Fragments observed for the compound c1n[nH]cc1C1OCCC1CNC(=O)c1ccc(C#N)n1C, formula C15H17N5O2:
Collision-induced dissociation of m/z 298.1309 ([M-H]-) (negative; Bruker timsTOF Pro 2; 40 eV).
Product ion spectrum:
mass, Intensity
72.009, 7
81.046, 6
89.015, 34
90.022, 37
103.030, 9
105.046, 81
107.061, 26
119.061, 22
135.056, 24
137.072, 100
162.067, 3
192.079, 9
CCS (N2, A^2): 172.6
